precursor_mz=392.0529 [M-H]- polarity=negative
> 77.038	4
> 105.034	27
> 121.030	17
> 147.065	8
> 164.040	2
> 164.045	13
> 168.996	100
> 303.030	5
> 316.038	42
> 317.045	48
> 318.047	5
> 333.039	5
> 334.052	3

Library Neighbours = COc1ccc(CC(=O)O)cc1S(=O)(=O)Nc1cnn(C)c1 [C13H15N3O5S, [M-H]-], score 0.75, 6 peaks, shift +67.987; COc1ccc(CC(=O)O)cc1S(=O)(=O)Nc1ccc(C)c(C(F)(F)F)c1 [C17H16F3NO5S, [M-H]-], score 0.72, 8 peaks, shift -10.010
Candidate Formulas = C14H14F3N3O5S (-1.1 ppm), C17H13F2N3O4S (+1.8 ppm), C10H22ClFN5O2PS2 (-5.9 ppm), C17H10F3N3O5 (+7.4 ppm); 186 CHNOPSFCl formulas within 10 ppm
Formula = C14H14F3N3O5S
Precursor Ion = C14H13F3N3O5S-
Fragments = 164.045 C5H5F3N3-, 105.034 C7H5O-, 77.038 C6H5-
Groups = carboxylic acid, methoxy, sulfonamide, benzene ring, pyrazole, trifluoromethyl
Smiles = COc1ccc(CC(=O)O)cc1S(=O)(=O)Nc1cn(C)nc1C(F)(F)F
Name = 2-(4-methoxy-3-{[1-methyl-3-(trifluoromethyl)-1H-pyrazol-4-yl]sulfamoyl}phenyl)acetic acid
Instrument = Bruker timsTOF Pro 2
Collision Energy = 40 eV
Ccs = 186.3
